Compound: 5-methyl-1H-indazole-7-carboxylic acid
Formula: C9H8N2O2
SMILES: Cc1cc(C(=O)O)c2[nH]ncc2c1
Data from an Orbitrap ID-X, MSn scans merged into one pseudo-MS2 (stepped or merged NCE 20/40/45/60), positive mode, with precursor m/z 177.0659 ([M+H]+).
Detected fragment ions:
**<5%** 50.015, 53.039, 86.003
**5-30%** 77.038, 105.045
**>30%** 51.023, 95.049, 104.049, 131.060, 159.055, 177.066
